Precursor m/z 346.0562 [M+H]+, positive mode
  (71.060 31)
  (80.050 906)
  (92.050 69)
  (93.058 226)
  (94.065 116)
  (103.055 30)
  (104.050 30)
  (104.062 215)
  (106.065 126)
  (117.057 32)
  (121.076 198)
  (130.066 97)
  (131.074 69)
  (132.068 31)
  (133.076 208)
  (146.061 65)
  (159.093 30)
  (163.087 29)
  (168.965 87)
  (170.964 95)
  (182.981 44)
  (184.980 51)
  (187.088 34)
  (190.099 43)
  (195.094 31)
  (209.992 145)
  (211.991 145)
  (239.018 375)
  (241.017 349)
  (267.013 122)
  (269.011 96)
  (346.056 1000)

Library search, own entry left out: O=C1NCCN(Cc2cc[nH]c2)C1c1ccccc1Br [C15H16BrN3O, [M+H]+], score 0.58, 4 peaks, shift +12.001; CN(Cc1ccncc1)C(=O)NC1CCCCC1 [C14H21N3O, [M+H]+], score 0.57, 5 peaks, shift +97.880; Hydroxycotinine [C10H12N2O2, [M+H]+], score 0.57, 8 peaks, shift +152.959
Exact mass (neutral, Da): 345.0477
Molecular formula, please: C16H16BrN3O
Which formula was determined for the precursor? C16H17BrN3O+
Give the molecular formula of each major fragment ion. 239.018 C10H12BrN2+, 133.076 C8H9N2+, 121.076 C7H9N2+, 93.058 C6H7N+, 80.050 C5H6N+
What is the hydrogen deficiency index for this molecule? 10
Functional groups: lactam, tertiary amine, benzene ring, pyridine, piperazine, aryl bromide
Propose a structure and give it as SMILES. c1ccc(C2C(=O)NCCN2Cc2ccncc2)c(Br)c1
Instrument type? Bruker timsTOF Pro 2
CE: 20/40/60 eV combined
CCS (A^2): 167.9
